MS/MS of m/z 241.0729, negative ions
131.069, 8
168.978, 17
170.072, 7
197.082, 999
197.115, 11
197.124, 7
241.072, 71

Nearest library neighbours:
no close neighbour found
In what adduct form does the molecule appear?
[M-H]-
Neutral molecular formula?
C12H10N4O2
Precursor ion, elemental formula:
C12H9N4O2-
Propose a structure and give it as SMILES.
n1cc(-c2cn3ccc(C(=O)O)cc3n2)cn1C
Instrument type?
Orbitrap ID-X
CE:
NCE 30%
